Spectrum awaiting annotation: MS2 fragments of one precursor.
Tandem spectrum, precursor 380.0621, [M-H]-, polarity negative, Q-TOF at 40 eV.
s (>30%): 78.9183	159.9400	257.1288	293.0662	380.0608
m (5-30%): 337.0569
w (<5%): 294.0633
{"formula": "C16H20BrN3O3", "smiles": "O=C(Cn1cc(Br)c(=O)[nH]c1=O)NC12CC3CC(CC(C3)C1)C2"}
